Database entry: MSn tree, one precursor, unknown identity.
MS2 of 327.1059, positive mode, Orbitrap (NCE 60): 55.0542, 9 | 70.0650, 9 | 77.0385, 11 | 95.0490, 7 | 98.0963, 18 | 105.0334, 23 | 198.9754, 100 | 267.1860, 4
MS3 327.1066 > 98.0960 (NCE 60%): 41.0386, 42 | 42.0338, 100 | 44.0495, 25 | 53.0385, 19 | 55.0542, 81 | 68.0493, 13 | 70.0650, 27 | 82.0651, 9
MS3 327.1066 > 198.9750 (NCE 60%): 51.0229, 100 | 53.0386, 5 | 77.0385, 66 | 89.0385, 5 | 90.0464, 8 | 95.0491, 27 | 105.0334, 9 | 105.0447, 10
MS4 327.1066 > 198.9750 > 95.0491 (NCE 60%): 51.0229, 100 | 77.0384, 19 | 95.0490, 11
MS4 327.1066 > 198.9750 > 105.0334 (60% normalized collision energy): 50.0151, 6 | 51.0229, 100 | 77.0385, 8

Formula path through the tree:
C15H24BrN2O+ -(C9H12BrNO)-> C6H12N+
C15H24BrN2O+ -(C7H16N2)-> C8H8BrO+ -(CH3Br)-> C7H5O+
adduct: [M+H]+
formula: C15H23BrN2O
name: N-(3-bromo-4-methoxybenzyl)-N,1-dimethyl-4-piperidinamine
smiles: COc1ccc(CN(C)C2CCN(C)CC2)cc1Br
